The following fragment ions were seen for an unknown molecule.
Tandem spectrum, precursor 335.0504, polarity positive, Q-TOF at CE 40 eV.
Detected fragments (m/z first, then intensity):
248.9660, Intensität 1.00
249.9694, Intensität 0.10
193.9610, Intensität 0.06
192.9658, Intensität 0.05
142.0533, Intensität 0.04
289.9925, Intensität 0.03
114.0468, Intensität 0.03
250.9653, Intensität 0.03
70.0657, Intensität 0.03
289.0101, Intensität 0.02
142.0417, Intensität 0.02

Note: [M+H]+ assumed; M = 335.0504 - 1.0073 = 334.0431 Da.
Allowing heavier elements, C14H15BrN4O fits at +0.6 ppm (RDBE 9).
So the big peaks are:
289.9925 C12H9BrN3O+, loss of C2H7N
248.9660 C10H6BrN2O+, loss of C4H10N2
142.0533 C9H6N2+, loss of C5H10BrN2O
Pieces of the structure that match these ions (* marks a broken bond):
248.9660 *C(=O)c1[nH]nc(-c2ccccc2)c1Br
142.0533 *c1[nH]nc(-c2ccccc2)c1*
Thus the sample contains 1-(4-bromo-3-phenyl-1H-pyrazole-5-carbonyl)pyrrolidin-3-amine (C14H15BrN4O), drawn as NC1CCN(C(=O)c2[nH]nc(-c3ccccc3)c2Br)C1.
